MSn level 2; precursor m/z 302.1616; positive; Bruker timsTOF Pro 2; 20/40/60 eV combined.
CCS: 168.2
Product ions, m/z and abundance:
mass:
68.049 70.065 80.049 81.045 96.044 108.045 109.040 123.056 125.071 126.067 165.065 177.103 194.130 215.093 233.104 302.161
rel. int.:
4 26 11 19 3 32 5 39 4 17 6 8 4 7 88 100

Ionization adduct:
[M+H]+
Monoisotopic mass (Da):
301.1539
Precursor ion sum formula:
C15H20N5O2+
Fragmentation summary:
233.104 C11H13N4O2+; 123.056 C6H7N2O+; 108.045 C6H6NO+
Which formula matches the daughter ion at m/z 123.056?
C6H7N2O+
If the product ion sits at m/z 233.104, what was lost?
C4H7N
Which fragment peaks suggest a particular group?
70.065 = pyrrolinium (proline/pyrrolidine immonium)
Molecular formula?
C15H19N5O2
Compute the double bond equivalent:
9
Can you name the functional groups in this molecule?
amide, secondary amine, pyridine, pyrrolidine, pyrazole
Write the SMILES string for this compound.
O=C(Cn1cccn1)NCc1ccncc1OC1CCNC1
